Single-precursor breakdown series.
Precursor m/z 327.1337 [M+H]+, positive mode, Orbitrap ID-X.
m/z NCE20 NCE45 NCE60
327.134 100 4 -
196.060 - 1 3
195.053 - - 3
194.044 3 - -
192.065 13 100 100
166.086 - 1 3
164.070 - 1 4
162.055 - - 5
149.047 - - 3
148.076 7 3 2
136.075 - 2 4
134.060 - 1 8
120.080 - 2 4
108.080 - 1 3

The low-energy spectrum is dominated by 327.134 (C18H19N2O4+), the high-energy spectrum by 192.065 (C10H10NO3+).
1. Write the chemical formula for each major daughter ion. 192.065 C10H10NO3+
2. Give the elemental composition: C18H18N2O4
3. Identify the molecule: N-(4-acetylphenyl)-7-methoxy-5-oxo-1,2,3,5-tetrahydroindolizine-8-carboxamide
4. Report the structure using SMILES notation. COc1cc(=O)n2c(c1C(=O)Nc1ccc(C(C)=O)cc1)CCC2
